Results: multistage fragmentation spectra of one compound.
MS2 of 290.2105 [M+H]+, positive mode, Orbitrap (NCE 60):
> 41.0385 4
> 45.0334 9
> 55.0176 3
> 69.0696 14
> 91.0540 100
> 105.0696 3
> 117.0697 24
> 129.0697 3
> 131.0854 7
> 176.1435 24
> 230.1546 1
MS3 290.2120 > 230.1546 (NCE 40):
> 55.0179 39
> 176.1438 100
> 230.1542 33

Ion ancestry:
C18H28NO2+ -(C3H8O)-> C15H20NO+
Question: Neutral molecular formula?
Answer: C18H27NO2
Question: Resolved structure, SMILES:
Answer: CC(C)C(O)CC(=O)N1CCC(Cc2ccccc2)CC1
